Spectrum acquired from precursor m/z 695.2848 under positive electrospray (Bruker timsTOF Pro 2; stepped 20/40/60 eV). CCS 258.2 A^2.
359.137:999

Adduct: [2M+Na]+
Formula: C20H20N2O3
Fragments: 359.137 C20H20N2NaO3+
